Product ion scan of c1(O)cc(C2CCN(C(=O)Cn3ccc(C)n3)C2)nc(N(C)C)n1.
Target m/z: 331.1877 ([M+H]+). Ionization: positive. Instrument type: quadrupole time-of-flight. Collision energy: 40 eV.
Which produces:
249.1353 : 4 [C12H17N4O2+], 221.1408 : 16 [C11H17N4O+], 220.1090 : 12 [C11H14N3O2+], 209.1407 : 32 [C10H17N4O+], 207.1248 : 9 [C10H15N4O+], 192.1143 : 37 [C10H14N3O+], 190.0980 : 5 [C10H12N3O+], 180.1139 : 57 [C9H14N3O+], 178.0982 : 32 [C9H12N3O+], 176.0824 : 6 [C9H10N3O+], 164.0830 : 7 [C8H10N3O+], 152.0833 : 5 [C7H10N3O+], 140.0826 : 7 [C6H10N3O+], 139.0876 : 4, 134.0609 : 11 [C8H8NO+], 123.0567 : 21 [C6H7N2O+], 122.0609 : 21, 110.0609 : 7 [C6H8NO+], 95.0608 : 100 [C5H7N2+], 88.0875 : 4
CCS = 169.1
